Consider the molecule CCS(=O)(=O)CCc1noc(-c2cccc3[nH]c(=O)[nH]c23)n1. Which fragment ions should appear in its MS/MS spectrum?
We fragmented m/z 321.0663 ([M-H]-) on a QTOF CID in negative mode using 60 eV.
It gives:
BEGIN PEAKS
63.9621; 12% "O2S-"
103.0299; 9% "C6H3N2-"
104.0392; 7% "C6H4N2-"
115.0315; 7% "C7H3N2-"
129.0332; 73%
131.0242; 9% "C7H3N2O-"
132.0335; 77% "C7H4N2O-"
156.0427; 5%
157.0290; 26%
157.0355; 6%
158.0357; 100%
159.0210; 6%
172.0370; 7%
174.0319; 40%
184.0526; 17%
200.0316; 6%
END PEAKS
